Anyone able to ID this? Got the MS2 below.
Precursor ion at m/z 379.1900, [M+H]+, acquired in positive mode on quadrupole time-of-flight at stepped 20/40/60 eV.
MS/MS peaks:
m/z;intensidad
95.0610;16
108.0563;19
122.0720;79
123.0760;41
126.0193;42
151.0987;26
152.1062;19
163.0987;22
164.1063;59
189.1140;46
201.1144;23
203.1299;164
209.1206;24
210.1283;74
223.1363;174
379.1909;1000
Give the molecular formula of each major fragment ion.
223.1363 C11H16FN4+; 189.1140 C10H13N4+; 126.0193 C5H4NO3+
Assign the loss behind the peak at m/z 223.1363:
C6H8N2O3
Chemical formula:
C17H23FN6O3
Deduced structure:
COc1cc(C(=O)N(C)CC2CC(F)CN2c2ccnc(N(C)C)n2)on1
